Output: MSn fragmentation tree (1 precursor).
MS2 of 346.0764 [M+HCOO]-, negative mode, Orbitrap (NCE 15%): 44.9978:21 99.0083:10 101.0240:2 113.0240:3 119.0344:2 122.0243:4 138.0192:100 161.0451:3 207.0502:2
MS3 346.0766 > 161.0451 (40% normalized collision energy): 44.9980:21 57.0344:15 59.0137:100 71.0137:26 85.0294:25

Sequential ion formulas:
C13H16NO10- -(C7H7NO5)-> C6H9O5-
formula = C12H15NO8
smiles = O=[N+]([O-])c1ccccc1OC1OC(CO)C(O)C(O)C1O
